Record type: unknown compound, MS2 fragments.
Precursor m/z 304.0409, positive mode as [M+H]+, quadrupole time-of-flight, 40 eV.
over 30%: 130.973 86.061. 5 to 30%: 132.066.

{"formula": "C12H14ClNO4S", "smiles": "O=C(O)C1CN(C(=O)CCc2ccc(Cl)s2)CCO1"}
